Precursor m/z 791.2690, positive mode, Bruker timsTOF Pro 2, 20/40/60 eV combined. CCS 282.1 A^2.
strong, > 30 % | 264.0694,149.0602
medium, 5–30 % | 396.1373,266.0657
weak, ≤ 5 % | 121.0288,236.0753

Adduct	[2M+H]+
Neutral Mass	395.1304
Formula	C21H21N3O3S
Rdbe	13
Groups	amide, thioether, benzene ring, indole
Smiles	CCOc1ccc(C(=O)N2CSCC2C(=O)Nc2ccc3[nH]ccc3c2)cc1
Name	3-(4-ethoxybenzoyl)-N-(1H-indol-5-yl)-1,3-thiazolidine-4-carboxamide
